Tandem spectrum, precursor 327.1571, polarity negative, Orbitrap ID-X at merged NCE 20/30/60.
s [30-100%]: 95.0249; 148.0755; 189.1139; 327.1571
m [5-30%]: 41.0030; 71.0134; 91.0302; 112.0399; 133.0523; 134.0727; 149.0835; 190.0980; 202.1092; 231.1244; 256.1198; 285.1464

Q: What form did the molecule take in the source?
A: [M-H]-
Q: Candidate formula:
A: C16H20N6O2
Q: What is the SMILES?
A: CC(=O)N1CC(C(=O)Nc2cc(C(C)C)nn2-c2ncccn2)C1
